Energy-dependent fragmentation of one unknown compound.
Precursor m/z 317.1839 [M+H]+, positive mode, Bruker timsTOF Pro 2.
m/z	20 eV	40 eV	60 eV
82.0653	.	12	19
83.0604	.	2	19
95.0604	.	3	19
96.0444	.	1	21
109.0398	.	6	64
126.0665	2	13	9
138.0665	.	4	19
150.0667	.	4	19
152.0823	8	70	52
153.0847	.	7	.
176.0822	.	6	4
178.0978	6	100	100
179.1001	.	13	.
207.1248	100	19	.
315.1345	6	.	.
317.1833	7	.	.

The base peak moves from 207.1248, C10H15N4O+, at the lowest energy to 178.0978, C9H12N3O+, at the highest.
What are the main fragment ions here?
207.1248 C10H15N4O+; 178.0978 C9H12N3O+; 152.0823 C7H10N3O+; 150.0667 C7H8N3O+; 138.0665 C6H8N3O+; 126.0665 C5H8N3O+; 109.0398 C5H5N2O+; 95.0604 C5H7N2+
Anyone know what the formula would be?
C14H20N8O
Suggested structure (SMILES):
COc1ccnc(N2CCN(Cc3nnnn3C3CC3)CC2)n1
What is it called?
2-{4-[(1-cyclopropyl-1H-1,2,3,4-tetrazol-5-yl)methyl]piperazin-1-yl}-4-methoxypyrimidine
